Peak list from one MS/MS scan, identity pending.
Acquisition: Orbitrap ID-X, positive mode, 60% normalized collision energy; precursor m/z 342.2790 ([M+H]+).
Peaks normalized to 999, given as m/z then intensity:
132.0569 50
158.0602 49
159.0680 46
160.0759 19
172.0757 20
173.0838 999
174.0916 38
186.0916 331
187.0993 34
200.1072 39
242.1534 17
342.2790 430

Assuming [M+H]+, subtracting the adduct gives 342.2790 - 1.0073 = 341.2717 Da for the neutral.
How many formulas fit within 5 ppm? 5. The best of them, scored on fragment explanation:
C23H35NO -0.4 ppm, 99%
C13H33F2N7O +0.8 ppm, 1%
C18H35F4N +3.4 ppm, 1%
C16H32FN7 +4.1 ppm, 0%
The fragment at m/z 173.0838 argues against C18H35F4N, since only C23H35NO gives a fit, namely C11H11NO+.
Scoring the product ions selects C23H35NO (mass error -0.4 ppm, RDBE 7).
Candidate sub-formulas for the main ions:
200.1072 C13H14NO+, loss of C10H22
186.0916 C12H12NO+, loss of C11H24
173.0838 C11H11NO+, loss of C12H25
159.0680 C10H9NO+, loss of C13H27
158.0602 C10H8NO+, loss of C13H28
Fragment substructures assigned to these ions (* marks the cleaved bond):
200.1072 *CCCc1cc(=O)c2ccccc2n1C
186.0916 *CCc1cc(=O)c2ccccc2n1C
173.0838 *Cc1cc(=O)c2ccccc2n1C
159.0680 *c1cc(=O)c2ccccc2n1C
The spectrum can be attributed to Dihydroevocarpine, C23H35NO, CCCCCCCCCCCCCc1cc(=O)c2ccccc2n1C.
Source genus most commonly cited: Tetradium
